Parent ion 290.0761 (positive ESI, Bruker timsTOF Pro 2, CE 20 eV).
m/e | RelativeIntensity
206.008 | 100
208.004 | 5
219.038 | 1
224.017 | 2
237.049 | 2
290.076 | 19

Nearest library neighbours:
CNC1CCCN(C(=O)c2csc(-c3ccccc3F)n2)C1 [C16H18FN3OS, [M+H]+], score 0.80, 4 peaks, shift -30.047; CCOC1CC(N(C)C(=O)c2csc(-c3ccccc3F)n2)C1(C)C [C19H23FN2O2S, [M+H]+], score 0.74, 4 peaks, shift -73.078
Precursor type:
[M+H]+
Formula:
C14H12FN3OS
Which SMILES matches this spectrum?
c1cccc(-c2nc(C(=O)N(C)CCC#N)cs2)c1F
